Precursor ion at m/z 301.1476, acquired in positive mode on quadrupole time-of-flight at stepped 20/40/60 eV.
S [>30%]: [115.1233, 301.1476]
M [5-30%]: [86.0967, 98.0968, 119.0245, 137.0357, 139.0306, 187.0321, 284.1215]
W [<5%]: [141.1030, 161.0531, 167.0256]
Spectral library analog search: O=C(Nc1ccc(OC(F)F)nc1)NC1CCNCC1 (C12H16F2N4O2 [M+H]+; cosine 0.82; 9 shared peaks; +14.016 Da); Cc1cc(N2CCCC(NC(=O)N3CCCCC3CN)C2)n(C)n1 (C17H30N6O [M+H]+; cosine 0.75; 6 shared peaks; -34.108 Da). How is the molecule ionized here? [M+H]+. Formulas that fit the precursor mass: C13H18F2N4O2 (+1.8 ppm), C15H24O4S (+2.6 ppm), C18H21ClN2 (+3.3 ppm), C16H17FN4O (+5.6 ppm), C15H25ClN2S (-7.9 ppm); 28 CHNOPSFCl formulas within 10 ppm. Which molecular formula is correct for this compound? C13H18F2N4O2. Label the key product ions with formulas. 187.0321 C7H5F2N2O2+, 119.0245 C6H3N2O+, 115.1233 C6H15N2+, 98.0968 C6H12N+, 86.0967 C5H12N+. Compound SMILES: C1CNC(C)(C)C1NC(=O)Nc1ccc(OC(F)F)nc1.
